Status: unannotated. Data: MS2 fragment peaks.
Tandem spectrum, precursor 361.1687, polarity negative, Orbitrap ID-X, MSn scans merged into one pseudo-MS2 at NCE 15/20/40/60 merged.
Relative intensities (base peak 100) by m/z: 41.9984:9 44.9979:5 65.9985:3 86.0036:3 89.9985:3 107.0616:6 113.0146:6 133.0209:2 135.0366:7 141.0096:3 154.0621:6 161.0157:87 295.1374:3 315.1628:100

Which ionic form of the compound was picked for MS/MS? [M+HCOO]-. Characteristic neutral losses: CH2O2 (formic acid from the adduct) to 315.1628. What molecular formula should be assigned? C17H21FN4O. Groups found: tertiary amine; nitrile; urea; benzene ring; pyrrolidine; aryl fluoride. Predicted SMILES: C1CCCN1CC1CCN(C(=O)Nc2ccc(F)c(C#N)c2)C1.
